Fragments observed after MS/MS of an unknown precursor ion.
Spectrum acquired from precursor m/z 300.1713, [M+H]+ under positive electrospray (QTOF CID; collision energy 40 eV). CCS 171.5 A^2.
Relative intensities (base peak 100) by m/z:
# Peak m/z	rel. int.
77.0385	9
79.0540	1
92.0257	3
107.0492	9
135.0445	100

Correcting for [M+H]+, the parent compound comes out at 300.1713 - 1.0073 = 299.1640 Da.
formula_candidates=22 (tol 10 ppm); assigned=C17H21N3O2; error=+2.2 ppm; rdbe=9
Assigned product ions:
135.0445 C8H7O2+, loss of C9H15N3; methylenedioxybenzyl or methoxybenzoyl
107.0492 C7H7O+, loss of C10H15N3O
77.0385 C6H5+, loss of C11H17N3O2; phenyl
Pieces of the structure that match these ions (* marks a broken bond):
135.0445 *C(=O)c1ccc(OC)cc1
107.0492 *c1ccc(OC)cc1
77.0385 *c1ccc(*)cc1
Formula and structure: C17H21N3O2; C1(c2cc(C)[nH]n2)CCCN(C(=O)c2ccc(OC)cc2)C1
